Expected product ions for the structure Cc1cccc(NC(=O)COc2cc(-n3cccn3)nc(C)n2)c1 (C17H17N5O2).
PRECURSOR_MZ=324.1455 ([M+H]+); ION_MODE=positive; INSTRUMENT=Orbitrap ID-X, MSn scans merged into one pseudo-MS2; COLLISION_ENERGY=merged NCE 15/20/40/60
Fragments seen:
69.045 = 232
80.013 = 301
81.045 = 617
118.040 = 224
120.080 = 194
148.050 = 249
159.066 = 293
217.072 = 1000
